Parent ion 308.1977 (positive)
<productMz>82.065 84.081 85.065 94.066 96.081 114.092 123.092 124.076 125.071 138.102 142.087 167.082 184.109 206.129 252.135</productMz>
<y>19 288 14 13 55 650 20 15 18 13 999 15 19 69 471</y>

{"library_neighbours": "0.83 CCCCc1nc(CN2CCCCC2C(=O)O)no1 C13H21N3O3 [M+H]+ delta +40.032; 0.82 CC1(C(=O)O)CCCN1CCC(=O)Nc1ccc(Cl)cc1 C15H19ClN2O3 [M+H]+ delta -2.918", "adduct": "[M+H]+", "candidate_formulas": "C16H25N3O3 (+2.7 ppm), C14H22FN7 (-5.4 ppm), C11H23F2N7O (-9.1 ppm); 14 CHNOPSFCl formulas within 10 ppm", "formula": "C16H25N3O3", "fragments": "252.135 C12H18N3O3+; 206.129 C11H16N3O+; 142.087 C7H12NO2+; 114.092 C6H12NO+; 96.081 C6H10N+; 84.081 C5H10N+", "name": "tert-butyl 1-[(5-cyclopropyl-1,2,4-oxadiazol-3-yl)methyl]-2-methylpyrrolidine-2-carboxylate", "smiles": "CC(C)(C)OC(=O)C1(C)CCCN1Cc1noc(C2CC2)n1", "instrument": "Bruker timsTOF Pro 2", "collision_energy": "stepped 20/40/60 eV", "ccs": "176.3"}
